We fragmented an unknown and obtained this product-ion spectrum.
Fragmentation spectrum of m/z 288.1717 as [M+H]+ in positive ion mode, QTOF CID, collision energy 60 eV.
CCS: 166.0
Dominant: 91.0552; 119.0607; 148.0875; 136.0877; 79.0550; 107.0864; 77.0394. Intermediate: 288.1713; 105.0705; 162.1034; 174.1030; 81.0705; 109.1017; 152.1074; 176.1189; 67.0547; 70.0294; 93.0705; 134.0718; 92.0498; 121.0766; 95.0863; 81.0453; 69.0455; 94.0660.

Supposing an [M+H]+ ion, M works out to 288.1717 - 1.0073 = 287.1644 Da.
At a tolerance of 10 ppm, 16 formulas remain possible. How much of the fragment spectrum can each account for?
C9H21N9S +1.3 ppm, 90%
C14H26NO3P -2.1 ppm, 68%
C16H21N3O2 +3.6 ppm, 100%
C11H19F2N7 -9.0 ppm, 92%
C9H18FN9O +9.0 ppm, 100%
Rather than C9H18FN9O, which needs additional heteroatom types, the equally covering C16H21N3O2 is selected (+3.6 ppm, RDBE 8).
Can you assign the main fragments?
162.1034 C9H12N3+, loss of C7H10O2
148.0875 C8H10N3+, loss of C8H12O2
136.0877 C7H10N3+, loss of C9H12O2
119.0607 C7H7N2+, loss of C9H15NO2
107.0864 C8H11+, loss of C8H11N3O2
105.0705 C8H9+, loss of C8H13N3O2
91.0552 C7H7+, loss of C9H15N3O2
79.0550 C6H7+, loss of C10H15N3O2
77.0394 C6H5+, loss of C10H17N3O2
Formula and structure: C16H21N3O2; C1CC1c1nccc(N2CC3CCC(C2)C(C(=O)O)C3)n1
